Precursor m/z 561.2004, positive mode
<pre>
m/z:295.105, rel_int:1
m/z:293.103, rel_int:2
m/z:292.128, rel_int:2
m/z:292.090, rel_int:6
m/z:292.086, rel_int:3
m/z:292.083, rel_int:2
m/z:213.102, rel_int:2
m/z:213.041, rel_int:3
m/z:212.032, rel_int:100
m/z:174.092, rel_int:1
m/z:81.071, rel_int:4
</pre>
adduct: [2M+Na]+
formula: C16H15NO3
fragments: 212.032 C10H7NNaO3+; 81.071 C6H9+
smiles: O=C(OC1(C2CC2)CC1)c1coc(-c2ccccc2)n1
name: [1,1'-bi(cyclopropane)]-1-yl 2-phenyl-1,3-oxazole-4-carboxylate
instrument: Bruker timsTOF Pro 2
collision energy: 60 eV
ccs: 235.5
